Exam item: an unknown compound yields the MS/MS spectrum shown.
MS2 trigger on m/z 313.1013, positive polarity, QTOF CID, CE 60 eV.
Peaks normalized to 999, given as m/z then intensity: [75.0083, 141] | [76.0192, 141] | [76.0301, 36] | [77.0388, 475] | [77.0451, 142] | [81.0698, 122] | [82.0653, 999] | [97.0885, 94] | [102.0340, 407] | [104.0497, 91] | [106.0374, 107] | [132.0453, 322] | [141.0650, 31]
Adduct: [M+H]+
Formula: C14H17FN2O3S
Smiles: C1N(S(=O)(=O)Cc2noc3ccccc23)CCCC1(C)F
Name: 3-{[(3-fluoro-3-methylpiperidin-1-yl)sulfonyl]methyl}-1,2-benzoxazole
